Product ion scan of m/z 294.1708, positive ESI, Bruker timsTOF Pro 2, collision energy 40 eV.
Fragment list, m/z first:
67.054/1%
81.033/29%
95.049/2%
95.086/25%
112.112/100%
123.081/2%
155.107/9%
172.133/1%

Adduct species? [M+H]+
What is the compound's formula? C16H23NO4
Inferred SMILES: o1cccc1CCC(=O)NC1(C(=O)OC)CCCCCC1
